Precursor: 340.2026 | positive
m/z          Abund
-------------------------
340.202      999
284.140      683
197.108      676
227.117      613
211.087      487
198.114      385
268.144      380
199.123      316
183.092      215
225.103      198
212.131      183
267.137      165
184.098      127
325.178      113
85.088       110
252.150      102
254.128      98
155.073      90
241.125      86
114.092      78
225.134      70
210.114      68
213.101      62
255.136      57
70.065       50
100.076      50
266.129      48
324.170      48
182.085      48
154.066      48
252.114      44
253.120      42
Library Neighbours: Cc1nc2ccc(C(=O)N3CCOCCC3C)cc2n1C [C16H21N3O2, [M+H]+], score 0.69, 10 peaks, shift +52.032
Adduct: [M+H]+
Candidate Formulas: C12H27ClFN7O (+1.1 ppm), C20H25N3O2 (+1.9 ppm), C12H29N5O4S (+3.8 ppm), C16H31ClFNO3 (-6.9 ppm); 29 CHNOPSFCl formulas within 10 ppm
Formula: C20H25N3O2
Fragments: 284.140 C16H18N3O2+; 268.144 C16H18N3O+; 227.117 C14H15N2O+; 211.087 C13H11N2O+; 199.123 C13H15N2+; 198.114 C13H14N2+; 197.108 C13H13N2+; 183.092 C12H11N2+
Rdbe: 10
Smiles: c1(-c2cncc(C(=O)N3CCOCC3(C)C)c2)ccc(N(C)C)cc1
Instrument: Bruker timsTOF Pro 2
Collision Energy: 40 eV
Ccs: 193.4
